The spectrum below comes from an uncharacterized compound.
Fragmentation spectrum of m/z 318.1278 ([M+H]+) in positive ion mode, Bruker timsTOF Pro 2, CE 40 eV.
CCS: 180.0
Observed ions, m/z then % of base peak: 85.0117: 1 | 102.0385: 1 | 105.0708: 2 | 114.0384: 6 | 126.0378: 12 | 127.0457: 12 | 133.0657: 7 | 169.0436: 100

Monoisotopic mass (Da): 317.1198
Proposed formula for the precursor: C16H20N3O2S+
Annotate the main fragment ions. 169.0436 C7H9N2OS+, 133.0657 C9H9O+, 127.0457 C6H9NS+, 126.0378 C6H8NS+, 114.0384 C5H8NS+
Fragment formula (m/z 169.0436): C7H9N2OS+
m/z 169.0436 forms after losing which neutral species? C9H11NO
Chemical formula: C16H19N3O2S
Double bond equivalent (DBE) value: 9
Substructure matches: alcohol, urea, benzene ring, thiazole
Write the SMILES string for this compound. Cc1nc(C)c(CNC(=O)NC2c3ccccc3CC2O)s1
Record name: 3-[(2,4-dimethyl-1,3-thiazol-5-yl)methyl]-1-[(1S,2R)-2-hydroxy-2,3-dihydro-1H-inden-1-yl]urea
